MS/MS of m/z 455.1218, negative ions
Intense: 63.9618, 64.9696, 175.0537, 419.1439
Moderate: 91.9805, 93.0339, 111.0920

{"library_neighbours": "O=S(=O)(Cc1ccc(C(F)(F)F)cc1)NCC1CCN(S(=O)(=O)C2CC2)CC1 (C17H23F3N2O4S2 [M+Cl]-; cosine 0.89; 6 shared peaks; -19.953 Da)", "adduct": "[M+Cl]-", "neutral_mass": "420.1519", "formula": "C21H25FN2O4S", "precursor_ion": "C21H25ClFN2O4S-", "smiles": "c1ccc(OCC(=O)N2CCC(CNS(=O)(=O)Cc3cccc(F)c3)CC2)cc1", "instrument": "Orbitrap ID-X", "collision_energy": "NCE 15/20/60 merged"}
